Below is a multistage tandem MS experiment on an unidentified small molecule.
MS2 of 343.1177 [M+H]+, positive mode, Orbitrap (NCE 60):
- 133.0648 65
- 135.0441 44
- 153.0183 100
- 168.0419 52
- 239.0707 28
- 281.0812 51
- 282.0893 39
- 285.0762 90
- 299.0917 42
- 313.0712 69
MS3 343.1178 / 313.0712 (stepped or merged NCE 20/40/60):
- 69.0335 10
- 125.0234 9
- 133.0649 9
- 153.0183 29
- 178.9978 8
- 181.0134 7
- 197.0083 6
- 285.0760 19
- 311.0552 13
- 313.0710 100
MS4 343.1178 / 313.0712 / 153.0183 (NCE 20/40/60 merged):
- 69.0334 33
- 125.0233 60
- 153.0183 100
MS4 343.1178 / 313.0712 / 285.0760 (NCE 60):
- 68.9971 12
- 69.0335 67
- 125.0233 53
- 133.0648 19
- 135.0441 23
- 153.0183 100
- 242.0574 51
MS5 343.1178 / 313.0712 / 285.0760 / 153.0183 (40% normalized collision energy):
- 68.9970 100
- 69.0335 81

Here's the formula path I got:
C19H19O6+, minus C2H6 gives C17H13O6+, minus CO gives C16H13O5+
Q: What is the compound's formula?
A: C19H18O6
Q: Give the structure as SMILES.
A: COc1ccc(-c2cc(=O)c3c(OC)c(OC)c(OC)cc3o2)cc1
Q: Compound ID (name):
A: Scutellarein tetramethyl ether
